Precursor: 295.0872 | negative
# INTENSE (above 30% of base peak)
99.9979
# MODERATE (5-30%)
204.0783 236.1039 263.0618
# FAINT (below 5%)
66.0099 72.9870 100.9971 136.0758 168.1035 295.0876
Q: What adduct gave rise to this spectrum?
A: [M-H]-
Q: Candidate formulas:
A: C12H16N4O3S (+0.6 ppm), C11H18ClF5O (-7.3 ppm), C10H13FN8S (-7.8 ppm); 41 CHNOPSFCl formulas within 10 ppm
Q: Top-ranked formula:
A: C12H16N4O3S
Q: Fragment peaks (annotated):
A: 263.0618 C11H11N4O2S-; 168.1035 C9H14NO2-; 99.9979 C2H2N3S-
Q: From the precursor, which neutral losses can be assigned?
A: CH4O (methanol) to 263.0618
Q: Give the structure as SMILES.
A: CCc1ccc(C(COC)NC(=O)Nc2nncs2)o1
Q: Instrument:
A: Bruker timsTOF Pro 2
Q: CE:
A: stepped 20/40/60 eV
Q: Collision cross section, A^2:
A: 175.5
